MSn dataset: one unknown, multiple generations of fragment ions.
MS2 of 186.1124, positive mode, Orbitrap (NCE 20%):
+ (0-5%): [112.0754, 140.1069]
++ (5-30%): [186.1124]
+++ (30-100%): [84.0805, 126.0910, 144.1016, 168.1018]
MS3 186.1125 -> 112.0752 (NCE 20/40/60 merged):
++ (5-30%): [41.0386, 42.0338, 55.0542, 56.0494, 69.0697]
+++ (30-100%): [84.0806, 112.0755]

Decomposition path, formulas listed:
C9H16NO3+ -(C3H6O2)-> C6H10NO+
1. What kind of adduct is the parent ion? [M+H]+
2. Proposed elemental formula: C9H15NO3
3. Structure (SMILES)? CC(=O)N1CCCCC1CC(=O)O
4. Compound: 1-Acetyl-2-piperidineacetic Acid
